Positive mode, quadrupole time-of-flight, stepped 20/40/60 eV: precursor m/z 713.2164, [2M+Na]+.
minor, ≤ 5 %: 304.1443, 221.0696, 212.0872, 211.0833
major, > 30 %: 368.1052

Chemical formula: C17H19N3O3S. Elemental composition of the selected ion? C34H38N6NaO6S2+.
